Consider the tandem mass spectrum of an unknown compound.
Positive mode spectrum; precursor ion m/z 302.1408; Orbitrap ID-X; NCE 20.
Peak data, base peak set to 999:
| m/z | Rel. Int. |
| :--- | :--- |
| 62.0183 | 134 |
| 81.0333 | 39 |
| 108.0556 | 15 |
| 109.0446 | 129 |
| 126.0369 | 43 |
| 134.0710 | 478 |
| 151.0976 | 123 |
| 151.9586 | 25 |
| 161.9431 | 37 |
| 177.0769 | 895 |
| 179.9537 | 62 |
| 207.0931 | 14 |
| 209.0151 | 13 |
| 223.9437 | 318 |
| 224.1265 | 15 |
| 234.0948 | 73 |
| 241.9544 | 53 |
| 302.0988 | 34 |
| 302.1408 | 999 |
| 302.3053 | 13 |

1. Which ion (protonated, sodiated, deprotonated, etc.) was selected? [M+H]+
2. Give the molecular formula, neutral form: C15H16FN5O
3. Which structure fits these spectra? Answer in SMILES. N(C(=O)NCc1ccc(F)cc1)C1CN(c2cnccn2)C1
